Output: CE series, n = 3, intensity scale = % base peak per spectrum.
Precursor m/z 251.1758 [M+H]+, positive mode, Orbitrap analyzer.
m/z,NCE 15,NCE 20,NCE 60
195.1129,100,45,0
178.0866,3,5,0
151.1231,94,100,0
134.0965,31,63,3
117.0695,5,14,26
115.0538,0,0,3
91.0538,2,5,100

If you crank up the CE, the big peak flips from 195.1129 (C10H15N2O2+) to 91.0538 (C7H7+).
Which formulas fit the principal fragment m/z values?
195.1129 C10H15N2O2+; 151.1231 C9H15N2+; 134.0965 C9H12N+; 117.0695 C9H9+; 91.0538 C7H7+
What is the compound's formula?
C14H22N2O2
Can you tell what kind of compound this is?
Benzene and substituted derivatives / Phenethylamines
Write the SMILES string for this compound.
CC(C)(C)OC(=O)NC(CN)Cc1ccccc1
